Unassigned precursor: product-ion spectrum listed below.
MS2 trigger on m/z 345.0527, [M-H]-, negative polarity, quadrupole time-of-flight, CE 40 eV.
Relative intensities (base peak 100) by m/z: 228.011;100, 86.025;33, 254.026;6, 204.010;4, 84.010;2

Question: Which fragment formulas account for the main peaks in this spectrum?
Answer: 86.025 C3H4NO2-
Question: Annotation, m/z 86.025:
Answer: C3H4NO2-
Question: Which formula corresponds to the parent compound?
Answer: C14H13F3N2O3S
Question: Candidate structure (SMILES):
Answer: O=C(NC(CO)CO)c1csc(-c2cccc(C(F)(F)F)c2)n1
